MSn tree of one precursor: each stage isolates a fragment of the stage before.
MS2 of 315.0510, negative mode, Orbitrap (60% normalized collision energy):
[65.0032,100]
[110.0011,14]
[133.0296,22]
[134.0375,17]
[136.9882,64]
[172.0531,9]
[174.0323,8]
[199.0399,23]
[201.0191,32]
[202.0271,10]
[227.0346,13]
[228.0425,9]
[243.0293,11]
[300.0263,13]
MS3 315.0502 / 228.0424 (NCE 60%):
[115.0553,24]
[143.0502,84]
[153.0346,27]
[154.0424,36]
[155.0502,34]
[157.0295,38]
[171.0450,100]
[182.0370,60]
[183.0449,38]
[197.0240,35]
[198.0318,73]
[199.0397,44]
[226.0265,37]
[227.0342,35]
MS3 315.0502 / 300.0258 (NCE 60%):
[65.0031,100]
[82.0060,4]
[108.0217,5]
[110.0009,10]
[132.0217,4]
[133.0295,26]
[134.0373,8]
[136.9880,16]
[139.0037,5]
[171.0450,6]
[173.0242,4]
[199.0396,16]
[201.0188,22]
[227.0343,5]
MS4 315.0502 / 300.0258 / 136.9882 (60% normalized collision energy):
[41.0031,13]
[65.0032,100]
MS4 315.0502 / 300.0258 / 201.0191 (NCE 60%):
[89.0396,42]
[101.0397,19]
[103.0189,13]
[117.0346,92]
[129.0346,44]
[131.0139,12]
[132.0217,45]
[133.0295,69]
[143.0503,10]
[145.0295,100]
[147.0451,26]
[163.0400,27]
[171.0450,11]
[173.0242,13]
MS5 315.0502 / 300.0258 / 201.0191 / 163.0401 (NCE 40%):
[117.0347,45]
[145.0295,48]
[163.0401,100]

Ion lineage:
C16H11O7-, minus CH3 gives C15H8O7-
{"adduct": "[M-H]-", "formula": "C16H12O7", "class": "Phenylpropanoids and polyketides > Flavonoids > O-methylated flavonoids", "smiles": "COc1c(O)cc2oc(-c3ccc(O)c(O)c3)cc(=O)c2c1O", "name": "6-Methoxyluteolin", "reported_from": "Salvia rosmarinus, Aloysia citrodora, Tanacetum parthenium, among others"}
